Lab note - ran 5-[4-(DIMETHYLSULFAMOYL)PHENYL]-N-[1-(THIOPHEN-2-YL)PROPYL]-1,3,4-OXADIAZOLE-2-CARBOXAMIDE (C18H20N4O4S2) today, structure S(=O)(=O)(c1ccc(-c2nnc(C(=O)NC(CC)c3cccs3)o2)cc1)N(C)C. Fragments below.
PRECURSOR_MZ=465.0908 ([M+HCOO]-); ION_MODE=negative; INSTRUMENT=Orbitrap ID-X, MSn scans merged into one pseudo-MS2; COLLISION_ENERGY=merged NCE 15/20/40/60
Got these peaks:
Ion m/z	Int.
41.9983	1.00
101.0271	0.03
144.0329	0.17
252.0443	0.54
419.0844	0.08
